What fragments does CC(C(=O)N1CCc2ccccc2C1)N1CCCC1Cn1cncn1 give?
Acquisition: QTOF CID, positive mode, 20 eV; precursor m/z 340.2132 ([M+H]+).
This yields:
**s > 30 %** 179.1300 [C9H15N4+],271.1809 [C17H23N2O+],340.2139 [C19H26N5O+]
**m 5–30 %** 110.0974 [C7H12N+]
**w ≤ 5 %** 112.1131 [C7H14N+]
CCS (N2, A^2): 181.8
